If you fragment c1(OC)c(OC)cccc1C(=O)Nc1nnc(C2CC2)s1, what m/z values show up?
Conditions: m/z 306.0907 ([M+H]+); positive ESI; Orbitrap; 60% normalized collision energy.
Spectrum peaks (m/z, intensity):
77.0382 (41, C6H5+), 79.0538 (63, C6H7+), 95.0487 (83, C6H7O+), 105.0443 (42), 109.0280 (30), 109.0644 (39, C7H9O+), 121.0280 (108, C7H5O2+), 122.0358 (651), 137.0229 (21), 150.0307 (140), 165.0543 (999, C9H9O3+), 168.0414 (64)
